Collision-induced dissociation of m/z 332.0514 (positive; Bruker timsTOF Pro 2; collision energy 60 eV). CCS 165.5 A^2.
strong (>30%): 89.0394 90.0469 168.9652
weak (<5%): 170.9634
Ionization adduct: [M+H]+. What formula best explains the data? C14H14BrN5. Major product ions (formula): 168.9652 C7H6Br+, 90.0469 C7H6+, 89.0394 C7H5+. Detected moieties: benzene ring, imidazole, pyrimidine, aryl bromide. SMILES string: CN(C)c1ncnc2c1ncn2Cc1ccccc1Br.
